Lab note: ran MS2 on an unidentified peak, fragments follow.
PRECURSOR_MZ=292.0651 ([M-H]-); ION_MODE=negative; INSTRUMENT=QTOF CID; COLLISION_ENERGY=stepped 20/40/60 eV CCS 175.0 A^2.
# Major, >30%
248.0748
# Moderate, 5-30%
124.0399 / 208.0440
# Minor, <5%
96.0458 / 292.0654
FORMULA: C14H15NO4S
SMILES: CC(Cc1ccsc1)N(C)C(=O)c1cc(C(=O)O)co1
